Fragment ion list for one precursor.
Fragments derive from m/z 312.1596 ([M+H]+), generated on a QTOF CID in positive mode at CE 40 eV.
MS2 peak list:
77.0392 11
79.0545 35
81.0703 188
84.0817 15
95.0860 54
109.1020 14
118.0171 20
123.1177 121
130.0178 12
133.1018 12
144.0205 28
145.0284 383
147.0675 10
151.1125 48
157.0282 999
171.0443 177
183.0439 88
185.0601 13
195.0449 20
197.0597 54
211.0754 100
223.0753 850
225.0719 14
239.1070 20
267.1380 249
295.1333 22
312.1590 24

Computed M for [M+H]+: 312.1596 - 1.0073 = 311.1523
For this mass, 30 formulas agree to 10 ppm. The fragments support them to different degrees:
C19H21NO3 +0.6 ppm, 99%
C11H25N3O5S +2.7 ppm, 95%
C14H22ClN5O +3.3 ppm, 99%
C13H22N5O2P +3.9 ppm, 98%
C15H17N7O +9.2 ppm, 100%
Both C14H22ClN5O and C15H17N7O account for the product ions equally. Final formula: C14H22ClN5O (+3.3 ppm, RDBE 6).
So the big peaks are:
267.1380 C13H20ClN4+, loss of formamide (or NH3 + CO) (CH3NO)
223.0753 C10H12ClN4+, loss of C4H11NO
157.0282 C5H6ClN4+, loss of C9H17NO
145.0284 C4H6ClN4+, loss of C10H17NO
81.0703 C6H9+, loss of C8H14ClN5O
Structural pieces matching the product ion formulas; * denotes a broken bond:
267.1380 *C(C)(C)CC1CCCN(c2ncnc(N)c2Cl)C1
223.0753 *CC1CCCN(c2ncnc(N)c2Cl)C1
145.0284 *N(*)c1ncnc(N)c1Cl
Formula C14H22ClN5O - structure N1(c2ncnc(N)c2Cl)CCCC(CC(C)(C)C(N)=O)C1.
